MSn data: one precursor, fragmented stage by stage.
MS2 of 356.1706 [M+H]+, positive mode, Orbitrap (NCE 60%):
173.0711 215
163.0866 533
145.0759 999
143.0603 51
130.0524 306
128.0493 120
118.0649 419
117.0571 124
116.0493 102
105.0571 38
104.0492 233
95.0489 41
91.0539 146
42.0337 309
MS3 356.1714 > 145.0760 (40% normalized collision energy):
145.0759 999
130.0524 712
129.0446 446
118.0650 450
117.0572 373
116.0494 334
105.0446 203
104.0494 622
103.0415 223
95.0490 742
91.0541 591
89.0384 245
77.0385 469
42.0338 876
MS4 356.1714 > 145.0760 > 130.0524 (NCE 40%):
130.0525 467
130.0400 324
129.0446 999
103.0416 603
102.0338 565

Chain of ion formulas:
C18H22N5O3+ -(C9H13N3O3)-> C9H9N2+ -(CH3)-> C8H6N2+
Question: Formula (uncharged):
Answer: C18H21N5O3
Question: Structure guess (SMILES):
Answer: CN1C(=O)NC2(CCN(C(=O)c3cc(C#N)cc(N(C)C)c3)CC2)C1=O
